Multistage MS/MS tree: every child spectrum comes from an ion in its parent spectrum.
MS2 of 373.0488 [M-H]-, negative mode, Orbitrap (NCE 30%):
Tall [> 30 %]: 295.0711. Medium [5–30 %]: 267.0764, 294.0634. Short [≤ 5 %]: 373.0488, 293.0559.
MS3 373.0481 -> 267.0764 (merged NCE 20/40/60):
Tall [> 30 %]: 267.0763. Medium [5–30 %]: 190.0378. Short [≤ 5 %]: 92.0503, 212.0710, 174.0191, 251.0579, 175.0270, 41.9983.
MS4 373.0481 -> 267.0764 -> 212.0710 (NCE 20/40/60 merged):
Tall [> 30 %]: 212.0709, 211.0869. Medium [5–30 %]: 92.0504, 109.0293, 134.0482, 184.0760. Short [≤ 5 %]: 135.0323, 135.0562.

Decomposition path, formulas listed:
C17H13N2O6S- -(C2H2O3S)-> C15H11N2O3- -(C2HNO)-> C13H10NO2-
1. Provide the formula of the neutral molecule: C17H14N2O6S
2. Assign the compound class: Organoheterocyclic compounds > Benzopyrans > 1-benzopyrans
3. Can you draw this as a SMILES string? CS(=O)(=O)Nc1cc2occ(NC=O)c(=O)c2cc1Oc1ccccc1
4. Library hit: Iguratimod
